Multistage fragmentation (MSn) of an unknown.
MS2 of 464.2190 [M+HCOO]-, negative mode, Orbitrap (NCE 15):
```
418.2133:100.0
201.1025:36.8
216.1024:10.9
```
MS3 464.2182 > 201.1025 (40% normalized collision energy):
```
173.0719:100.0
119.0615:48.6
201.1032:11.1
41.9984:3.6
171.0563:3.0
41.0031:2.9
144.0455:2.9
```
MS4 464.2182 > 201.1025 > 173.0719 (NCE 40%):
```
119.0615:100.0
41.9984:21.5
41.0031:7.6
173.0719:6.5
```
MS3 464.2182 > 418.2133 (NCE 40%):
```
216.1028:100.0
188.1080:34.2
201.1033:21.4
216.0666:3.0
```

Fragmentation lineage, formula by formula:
C26H30N3O5- -(C14H17NO4)-> C12H13N2O- -(C2H4)-> C10H9N2O-
C26H30N3O5- -(CH2O2)-> C25H28N3O3-
formula: C25H29N3O3
name: 1-(3-CYCLOBUTANEAMIDOPHENYL)-5-OXO-N-[4-(PROPAN-2-YL)PHENYL]PYRROLIDINE-3-CARBOXAMIDE
smiles: CC(C)c1ccc(NC(=O)C2CC(=O)N(c3cccc(NC(=O)C4CCC4)c3)C2)cc1
